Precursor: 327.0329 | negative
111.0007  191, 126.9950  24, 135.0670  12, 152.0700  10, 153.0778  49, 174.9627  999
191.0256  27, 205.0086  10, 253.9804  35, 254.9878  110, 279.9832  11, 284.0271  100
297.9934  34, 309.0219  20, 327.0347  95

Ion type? [M-H]-. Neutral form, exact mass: 328.0397. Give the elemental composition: C12H13ClN4O3S. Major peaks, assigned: 284.0271 C11H11ClN3O2S-; 174.9627 C6H4ClO2S-; 111.0007 C6H4Cl-. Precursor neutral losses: CHNO (isocyanic acid) to 284.0271. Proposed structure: CCn1cc(NS(=O)(=O)c2cccc(Cl)c2)c(C(N)=O)n1. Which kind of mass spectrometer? Bruker timsTOF Pro 2. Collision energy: 40 eV. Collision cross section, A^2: 172.3.
